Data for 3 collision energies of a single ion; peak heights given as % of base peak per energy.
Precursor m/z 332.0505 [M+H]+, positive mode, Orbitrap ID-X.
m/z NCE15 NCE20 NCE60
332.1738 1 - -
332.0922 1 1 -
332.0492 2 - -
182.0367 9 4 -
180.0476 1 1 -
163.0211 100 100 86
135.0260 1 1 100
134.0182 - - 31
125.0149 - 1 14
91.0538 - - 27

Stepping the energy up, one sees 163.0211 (C9H7OS+) lose its lead to 135.0260 (C8H7S+).
Formula	C17H14ClNO2S
Smiles	c1(-c2csc(CNC(=O)Cc3ccccc3Cl)c2)ccoc1
